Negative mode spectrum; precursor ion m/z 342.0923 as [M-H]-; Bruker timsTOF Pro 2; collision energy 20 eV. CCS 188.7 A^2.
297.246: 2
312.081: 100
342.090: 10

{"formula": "C17H17N3O3S", "precursor_ion": "C17H16N3O3S-", "fragments": "312.081 C16H14N3O2S-", "smiles": "c1ccccc1C(CO)Nc1ncnc2ccc(S(C)(=O)=O)cc12", "name": "2-[(6-methanesulfonylquinazolin-4-yl)amino]-2-phenylethan-1-ol"}
